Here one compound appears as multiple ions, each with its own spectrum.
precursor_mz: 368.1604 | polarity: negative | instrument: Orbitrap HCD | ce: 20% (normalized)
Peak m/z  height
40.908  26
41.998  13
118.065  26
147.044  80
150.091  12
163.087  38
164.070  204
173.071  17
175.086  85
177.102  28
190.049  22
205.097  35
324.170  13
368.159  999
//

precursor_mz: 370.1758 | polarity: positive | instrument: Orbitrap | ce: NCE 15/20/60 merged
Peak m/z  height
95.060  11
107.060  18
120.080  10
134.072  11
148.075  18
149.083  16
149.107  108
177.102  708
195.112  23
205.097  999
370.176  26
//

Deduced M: 369.1677 from 368.1604 as [M-H]-; 369.1685 from 370.1758 as [M+H]+.
Q: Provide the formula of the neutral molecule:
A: C20H23N3O4
Q: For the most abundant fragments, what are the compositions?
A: from the [M-H]- precursor, 205.097 C11H13N2O2-, 175.086 C10H11N2O-, 164.070 C9H10NO2-, 163.087 C9H11N2O-
Q: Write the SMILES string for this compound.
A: O=C(Cn1nc2c(cc1=O)CCCCC2)NC(Cc1ccccc1)C(=O)O
